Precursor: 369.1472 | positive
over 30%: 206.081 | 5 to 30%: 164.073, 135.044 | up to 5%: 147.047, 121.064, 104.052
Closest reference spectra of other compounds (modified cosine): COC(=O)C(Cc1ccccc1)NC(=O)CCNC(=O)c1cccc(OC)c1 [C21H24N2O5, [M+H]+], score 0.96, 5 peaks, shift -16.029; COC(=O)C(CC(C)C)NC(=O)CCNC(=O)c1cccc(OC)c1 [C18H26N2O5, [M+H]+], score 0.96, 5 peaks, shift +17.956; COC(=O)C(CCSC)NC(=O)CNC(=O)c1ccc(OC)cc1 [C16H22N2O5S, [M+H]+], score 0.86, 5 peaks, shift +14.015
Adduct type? [M+H]+
What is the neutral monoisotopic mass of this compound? 368.1406
So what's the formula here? C17H24N2O5S
Annotated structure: COC(=O)C(CCSC)NC(=O)CCNC(=O)c1cccc(OC)c1
Instrument: Orbitrap ID-X
Energy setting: NCE 20
